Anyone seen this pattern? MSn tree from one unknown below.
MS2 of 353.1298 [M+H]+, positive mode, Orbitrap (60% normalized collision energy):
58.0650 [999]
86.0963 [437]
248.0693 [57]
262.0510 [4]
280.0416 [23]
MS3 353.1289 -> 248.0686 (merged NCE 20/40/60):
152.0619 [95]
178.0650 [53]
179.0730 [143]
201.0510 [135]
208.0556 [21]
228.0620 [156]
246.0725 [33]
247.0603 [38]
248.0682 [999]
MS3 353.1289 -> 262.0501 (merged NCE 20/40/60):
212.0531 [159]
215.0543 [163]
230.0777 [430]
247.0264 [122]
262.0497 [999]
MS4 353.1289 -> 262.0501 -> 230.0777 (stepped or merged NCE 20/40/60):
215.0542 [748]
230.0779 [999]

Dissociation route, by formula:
C18H20F3N2S+ -(C4H11NS)-> C14H9F3N+
C18H20F3N2S+ -(C4H10FN)-> C14H10F2NS+ -(S)-> C14H10F2N+
{"formula": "C18H19F3N2S", "smiles": "CN(C)CCCN1c2ccccc2Sc2ccc(C(F)(F)F)cc21", "name": "triflupromazine"}
